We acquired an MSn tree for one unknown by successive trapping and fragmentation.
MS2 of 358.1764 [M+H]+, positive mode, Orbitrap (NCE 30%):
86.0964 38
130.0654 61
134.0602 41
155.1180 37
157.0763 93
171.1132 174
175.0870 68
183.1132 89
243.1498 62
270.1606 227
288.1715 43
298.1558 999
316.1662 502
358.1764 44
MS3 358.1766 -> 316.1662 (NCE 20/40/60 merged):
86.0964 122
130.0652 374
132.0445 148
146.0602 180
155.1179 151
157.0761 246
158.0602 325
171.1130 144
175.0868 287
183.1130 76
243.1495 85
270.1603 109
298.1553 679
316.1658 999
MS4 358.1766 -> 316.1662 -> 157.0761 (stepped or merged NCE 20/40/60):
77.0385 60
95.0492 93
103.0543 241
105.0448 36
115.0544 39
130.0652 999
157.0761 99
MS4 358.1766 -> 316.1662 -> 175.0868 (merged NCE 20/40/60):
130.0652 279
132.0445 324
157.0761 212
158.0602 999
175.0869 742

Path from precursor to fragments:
C19H24N3O4+ -(C2H2O)-> C17H22N3O3+ -(C7H13NO3)-> C10H9N2+
C19H24N3O4+ -(C2H2O)-> C17H22N3O3+ -(C7H11NO2)-> C10H11N2O+
- Molecular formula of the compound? C19H23N3O4
- SMILES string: CC(=O)N1c2ccccc2C2(O)CC3C(=O)NC(CC(C)C)C(=O)N3C12
- What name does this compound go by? Protubonine A
